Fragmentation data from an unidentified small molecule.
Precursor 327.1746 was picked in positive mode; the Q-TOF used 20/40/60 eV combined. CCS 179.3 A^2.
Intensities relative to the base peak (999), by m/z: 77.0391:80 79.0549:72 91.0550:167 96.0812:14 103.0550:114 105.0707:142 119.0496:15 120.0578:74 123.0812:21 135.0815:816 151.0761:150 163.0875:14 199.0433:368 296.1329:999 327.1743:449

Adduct [M+H]+ -> M = 327.1746 - 1.0073 = 326.1673 Da
Accurate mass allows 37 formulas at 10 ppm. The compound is C16H26N2O3S (+2.8 ppm, 5 rings plus double bonds).
Interpreting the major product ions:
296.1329 C15H22NO3S+, loss of methylamine (CH5N)
199.0433 C9H11O3S+, loss of C7H16N2
135.0815 C9H11O+, loss of C7H16N2O2S
120.0578 C8H8O+, loss of C8H19N2O2S
105.0707 C8H9+, loss of C8H18N2O3S
103.0550 C8H7+, loss of C8H20N2O3S
91.0550 C7H7+, loss of C9H20N2O3S
79.0549 C6H7+, loss of C10H20N2O3S
77.0391 C6H5+, loss of C10H22N2O3S; phenyl
Verdict: {[1-(4-methoxy-2,5-dimethylbenzenesulfonyl)piperidin-4-yl]methyl}(methyl)amine, formula C16H26N2O3S, SMILES c1(C)cc(OC)c(C)cc1S(=O)(=O)N1CCC(CNC)CC1.
Some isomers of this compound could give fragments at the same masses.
